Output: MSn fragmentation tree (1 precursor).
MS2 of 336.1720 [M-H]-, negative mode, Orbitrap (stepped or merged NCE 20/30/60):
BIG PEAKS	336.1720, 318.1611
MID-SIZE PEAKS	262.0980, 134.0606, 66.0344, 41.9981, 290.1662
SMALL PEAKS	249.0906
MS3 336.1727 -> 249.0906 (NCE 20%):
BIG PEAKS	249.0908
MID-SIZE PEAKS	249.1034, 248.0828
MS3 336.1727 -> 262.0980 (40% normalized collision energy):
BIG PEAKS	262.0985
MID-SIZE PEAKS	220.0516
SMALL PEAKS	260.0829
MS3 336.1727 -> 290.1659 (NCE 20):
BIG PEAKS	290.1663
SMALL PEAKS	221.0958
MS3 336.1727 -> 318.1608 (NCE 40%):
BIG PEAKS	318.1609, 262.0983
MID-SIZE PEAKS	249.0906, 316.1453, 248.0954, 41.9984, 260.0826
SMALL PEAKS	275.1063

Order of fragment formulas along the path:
C20H22N3O2- -(C5H11O)-> C15H11N3O-
C20H22N3O2- -(C4H10O)-> C16H12N3O-
C20H22N3O2- -(CH2O2)-> C19H20N3-
C20H22N3O2- -(H2O)-> C20H20N3O-
- Formula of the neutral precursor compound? C20H23N3O2
- Molecular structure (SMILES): O=C(c1ccc(C2CC2)[nH]c1=O)N1CCCCCC1c1ccncc1
